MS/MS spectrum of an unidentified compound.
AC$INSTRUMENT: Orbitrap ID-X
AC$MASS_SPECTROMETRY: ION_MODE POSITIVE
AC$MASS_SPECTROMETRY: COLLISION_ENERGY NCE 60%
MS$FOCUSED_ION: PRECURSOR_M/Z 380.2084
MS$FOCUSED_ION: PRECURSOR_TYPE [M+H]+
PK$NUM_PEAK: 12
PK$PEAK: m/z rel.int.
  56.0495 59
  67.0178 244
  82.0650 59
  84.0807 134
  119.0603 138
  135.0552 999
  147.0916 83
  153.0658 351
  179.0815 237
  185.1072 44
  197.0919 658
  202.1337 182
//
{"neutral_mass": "379.2008", "precursor_ion": "C21H26N5O2+", "formula": "C21H25N5O2", "rdbe": "12", "smiles": "N1(C(=O)c2n[nH]c3c2CC(C)OC3C)CCC(c2c[nH]c3ncccc23)CC1"}
